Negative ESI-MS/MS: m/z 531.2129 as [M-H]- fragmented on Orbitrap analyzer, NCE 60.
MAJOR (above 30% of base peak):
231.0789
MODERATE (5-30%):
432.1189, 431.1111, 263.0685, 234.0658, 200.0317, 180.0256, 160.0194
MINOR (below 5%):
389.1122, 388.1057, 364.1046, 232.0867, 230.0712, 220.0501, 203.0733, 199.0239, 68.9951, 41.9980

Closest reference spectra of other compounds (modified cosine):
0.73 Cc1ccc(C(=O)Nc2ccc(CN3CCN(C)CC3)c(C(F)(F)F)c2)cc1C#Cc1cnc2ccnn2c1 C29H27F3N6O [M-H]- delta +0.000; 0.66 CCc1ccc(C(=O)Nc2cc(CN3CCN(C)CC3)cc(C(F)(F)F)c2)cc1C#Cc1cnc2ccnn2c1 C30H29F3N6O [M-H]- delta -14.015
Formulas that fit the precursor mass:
C29H27F3N6O (+0.6 ppm), C25H41ClN2O4S2 (+1.0 ppm), C27H32N8S2 (+2.0 ppm), C25H44Cl2F2OS2 (+4.3 ppm); 204 CHNOPSFCl formulas within 5 ppm
What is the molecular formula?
C29H27F3N6O
What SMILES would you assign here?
FC(F)(F)c1cc(NC(=O)c2ccc(C)c(C#Cc3cnc4[nH]ncc4c3)c2)ccc1CN1CCN(C)CC1
